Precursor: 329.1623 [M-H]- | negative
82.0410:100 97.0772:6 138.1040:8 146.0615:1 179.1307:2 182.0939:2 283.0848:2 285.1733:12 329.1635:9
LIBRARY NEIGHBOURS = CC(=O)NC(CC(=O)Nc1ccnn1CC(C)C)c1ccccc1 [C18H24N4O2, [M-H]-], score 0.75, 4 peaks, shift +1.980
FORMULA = C17H22N4O3
FRAGMENTS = 285.1733 C16H21N4O-, 138.1040 C7H12N3-, 82.0410 C3H4N3-
SMILES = CC(C)Cn1ncnc1CN1CCOc2ccccc2C1C(=O)O
INSTRUMENT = Orbitrap ID-X
COLLISION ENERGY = NCE 15%
